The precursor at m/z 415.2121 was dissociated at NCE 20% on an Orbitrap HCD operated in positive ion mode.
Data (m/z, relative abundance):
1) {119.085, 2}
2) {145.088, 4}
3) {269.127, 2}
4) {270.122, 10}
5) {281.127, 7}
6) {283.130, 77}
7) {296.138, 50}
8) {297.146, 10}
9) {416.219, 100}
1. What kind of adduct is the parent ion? [M]+
2. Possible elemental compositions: C23H25N7O (+1.4 ppm), C19H33N3O5S (-3.5 ppm), C13H31F2N9S2 (+3.5 ppm); 44 CHNOPSFCl formulas within 5 ppm
3. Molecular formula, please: C23H25N7O
4. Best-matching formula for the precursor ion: C23H25N7O+
5. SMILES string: C1CN(c2ccccc2)CCN1c1nc(Nc2ccc(OC)cc2)nc2c1cnn2C
